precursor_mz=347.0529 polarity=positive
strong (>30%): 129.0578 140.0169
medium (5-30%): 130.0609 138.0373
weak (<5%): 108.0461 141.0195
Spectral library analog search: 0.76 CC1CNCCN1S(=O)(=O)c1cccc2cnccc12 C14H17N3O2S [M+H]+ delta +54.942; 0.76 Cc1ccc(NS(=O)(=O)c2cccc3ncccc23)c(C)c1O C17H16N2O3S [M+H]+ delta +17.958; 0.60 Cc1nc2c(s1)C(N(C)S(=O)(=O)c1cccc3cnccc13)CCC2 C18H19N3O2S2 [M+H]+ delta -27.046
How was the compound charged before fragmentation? [M+H]+
Which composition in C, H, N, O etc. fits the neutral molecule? C16H14N2O3S2
Peak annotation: 140.0169 C6H6NOS+, 138.0373 C7H8NS+, 129.0578 C9H7N+
Substructures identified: aniline nitrogen, sulfonamide, benzene ring, pyridine
Translate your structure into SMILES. c12cccnc1ccc(S(=O)(=O)Nc1ccc(S(C)=O)cc1)c2
Compound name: N-(4-methanesulfinylphenyl)quinoline-6-sulfonamide
Which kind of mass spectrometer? Bruker timsTOF Pro 2
CE: 40 eV
Collision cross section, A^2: 167.8
